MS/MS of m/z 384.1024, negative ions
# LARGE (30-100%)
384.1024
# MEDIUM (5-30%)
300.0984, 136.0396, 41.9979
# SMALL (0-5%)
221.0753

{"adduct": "[M-H]-", "candidate_formulas": "C19H19N3O4S (+0.1 ppm), C17H21F2N3OS2 (+0.7 ppm), C11H23N5O6S2 (+1.8 ppm), C13H20N7O3PS (+2.8 ppm); 71 CHNOPSFCl formulas within 5 ppm", "formula": "C19H19N3O4S", "precursor_ion": "C19H18N3O4S-", "diagnostic_ions": "41.9979 = cyanate", "smiles": "O=C(NC1CC2CC1N(C(=O)Nc1ccc3c(c1)OCO3)C2)c1cccs1", "instrument": "Orbitrap ID-X", "collision_energy": "NCE 20"}
